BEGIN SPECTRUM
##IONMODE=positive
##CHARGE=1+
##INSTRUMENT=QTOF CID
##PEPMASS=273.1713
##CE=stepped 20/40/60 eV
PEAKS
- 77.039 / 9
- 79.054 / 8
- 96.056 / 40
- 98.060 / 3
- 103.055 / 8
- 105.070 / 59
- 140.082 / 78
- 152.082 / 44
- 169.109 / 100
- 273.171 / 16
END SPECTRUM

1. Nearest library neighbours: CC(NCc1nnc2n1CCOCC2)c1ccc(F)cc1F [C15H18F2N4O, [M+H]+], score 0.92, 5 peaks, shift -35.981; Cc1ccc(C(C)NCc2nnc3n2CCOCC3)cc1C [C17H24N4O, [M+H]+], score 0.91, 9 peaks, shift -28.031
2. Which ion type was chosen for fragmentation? [M+H]+
3. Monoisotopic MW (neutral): 272.1637
4. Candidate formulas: C15H20N4O (+1.1 ppm), C15H28S2 (+2.9 ppm), C14H25ClN2O (-5.6 ppm), C14H24O5 (+6.1 ppm), C8H17FN10 (+6.8 ppm); 10 CHNOPSFCl formulas within 10 ppm
5. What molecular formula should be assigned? C15H20N4O
6. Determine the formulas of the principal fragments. 169.109 C7H13N4O+; 152.082 C7H10N3O+; 140.082 C6H10N3O+; 105.070 C8H9+; 103.055 C8H7+; 96.056 C4H6N3+; 79.054 C6H7+; 77.039 C6H5+
7. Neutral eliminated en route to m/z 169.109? C8H8
8. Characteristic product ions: 77.039 = phenyl
9. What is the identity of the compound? [(1R)-1-phenylethyl]({5H,6H,8H,9H-[1,2,4]triazolo[4,3-d][1,4]oxazepin-3-yl}methyl)amine
10. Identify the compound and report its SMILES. CC(NCc1nnc2n1CCOCC2)c1ccccc1
